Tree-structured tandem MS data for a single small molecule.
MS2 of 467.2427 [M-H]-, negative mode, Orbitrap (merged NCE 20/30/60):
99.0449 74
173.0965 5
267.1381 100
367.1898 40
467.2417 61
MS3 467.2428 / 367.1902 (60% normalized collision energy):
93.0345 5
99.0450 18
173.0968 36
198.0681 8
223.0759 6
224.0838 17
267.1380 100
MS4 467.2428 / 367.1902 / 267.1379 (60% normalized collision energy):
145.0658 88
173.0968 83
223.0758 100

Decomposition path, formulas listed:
C28H35O6-, minus C5H8O2 gives C23H27O4-, minus C5H8O2 gives C18H19O2-
FORMULA: C28H36O6
CLASS: Benzenoids > Benzene and substituted derivatives > Diphenylmethanes
NAME: clinofibrate
SMILES: CCC(C)(Oc1ccc(C2(c3ccc(OC(C)(CC)C(=O)O)cc3)CCCCC2)cc1)C(=O)O
